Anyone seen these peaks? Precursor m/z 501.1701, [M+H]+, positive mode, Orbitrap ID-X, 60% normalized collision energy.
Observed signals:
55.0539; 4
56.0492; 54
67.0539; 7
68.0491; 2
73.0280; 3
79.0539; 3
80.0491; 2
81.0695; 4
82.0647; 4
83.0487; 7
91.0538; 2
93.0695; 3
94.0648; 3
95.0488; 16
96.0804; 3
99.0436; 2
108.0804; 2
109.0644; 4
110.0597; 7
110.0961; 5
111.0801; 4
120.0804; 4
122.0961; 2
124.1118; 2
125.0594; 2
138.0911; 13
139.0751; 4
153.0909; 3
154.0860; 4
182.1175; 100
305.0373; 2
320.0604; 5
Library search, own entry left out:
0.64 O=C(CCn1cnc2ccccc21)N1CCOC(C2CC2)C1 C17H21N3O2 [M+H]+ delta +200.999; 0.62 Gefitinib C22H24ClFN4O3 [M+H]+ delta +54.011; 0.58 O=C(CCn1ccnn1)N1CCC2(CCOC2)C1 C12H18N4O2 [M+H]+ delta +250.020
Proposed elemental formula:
C25H26ClFN4O4
Key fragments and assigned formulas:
320.0604 C15H12ClFN3O2+, 182.1175 C10H16NO2+, 138.0911 C8H12NO+, 110.0597 C6H8NO+, 95.0488 C6H7O+, 83.0487 C5H7O+, 67.0539 C5H7+, 56.0492 C3H6N+
How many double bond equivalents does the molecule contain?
14
What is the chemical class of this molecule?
Diazanaphthalenes / Benzodiazines
Substructures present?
methoxy; tertiary amine; aniline nitrogen; benzene ring; pyrrolidine; pyrimidine; aryl fluoride
What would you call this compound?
Simotinib
Tentative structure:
COc1cc2ncnc(Nc3ccc(F)c(Cl)c3)c2cc1OCCN1CC2(CC2)C2(C1)OCCO2
